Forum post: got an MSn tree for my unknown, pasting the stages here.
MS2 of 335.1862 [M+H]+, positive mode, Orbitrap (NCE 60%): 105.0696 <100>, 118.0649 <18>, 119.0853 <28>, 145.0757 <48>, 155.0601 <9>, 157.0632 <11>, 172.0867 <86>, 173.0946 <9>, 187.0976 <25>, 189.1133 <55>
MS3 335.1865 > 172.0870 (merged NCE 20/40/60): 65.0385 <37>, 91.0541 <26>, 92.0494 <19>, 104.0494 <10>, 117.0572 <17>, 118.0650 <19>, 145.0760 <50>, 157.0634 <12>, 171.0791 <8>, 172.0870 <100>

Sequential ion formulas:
C20H23N4O+ -(C10H13NO)-> C10H10N3+
{"formula": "C20H22N4O", "smiles": "Cc1ccccc1CCC(=O)NCc1cncc(-c2ccnn2C)c1"}
